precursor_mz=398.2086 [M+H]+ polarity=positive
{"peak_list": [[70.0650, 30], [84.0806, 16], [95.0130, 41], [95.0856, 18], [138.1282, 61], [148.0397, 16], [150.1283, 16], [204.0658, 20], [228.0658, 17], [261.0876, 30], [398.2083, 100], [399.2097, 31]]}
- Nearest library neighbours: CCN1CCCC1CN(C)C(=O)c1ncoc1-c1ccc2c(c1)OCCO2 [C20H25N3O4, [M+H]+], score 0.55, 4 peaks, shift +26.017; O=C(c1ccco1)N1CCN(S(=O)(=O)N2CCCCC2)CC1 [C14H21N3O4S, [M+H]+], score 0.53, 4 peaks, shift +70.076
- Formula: C22H27N3O4
- Precursor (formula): C22H28N3O4+
- What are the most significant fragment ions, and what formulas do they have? 261.0876 C13H13N2O4+; 138.1282 C9H16N+; 95.0130 C5H3O2+
- Which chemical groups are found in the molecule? amide, secondary amine, benzene ring, piperidine, furan
- Structure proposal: O=C(Nc1cccc(OCC(=O)N2CCCC3CNCCCC32)c1)c1ccco1
- Instrument: Bruker timsTOF Pro 2
- Which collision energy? 40 eV
- Collision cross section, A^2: 189.3
